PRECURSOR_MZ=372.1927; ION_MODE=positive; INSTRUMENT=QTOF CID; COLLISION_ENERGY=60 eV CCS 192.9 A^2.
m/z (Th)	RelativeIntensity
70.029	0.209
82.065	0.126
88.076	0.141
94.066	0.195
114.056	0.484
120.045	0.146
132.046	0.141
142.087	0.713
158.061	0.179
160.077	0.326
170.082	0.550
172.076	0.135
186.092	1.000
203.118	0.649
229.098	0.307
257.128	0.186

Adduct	[M+H]+
Neutral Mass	371.1845
Formula	C20H25N3O4
Rdbe	10
Smiles	C1CN(C(=O)CCC(=O)N2CCC(c3nc4ccccc4o3)CC2)CCO1
Name	1-[4-(1,3-benzoxazol-2-yl)piperidin-1-yl]-4-(morpholin-4-yl)butane-1,4-dione
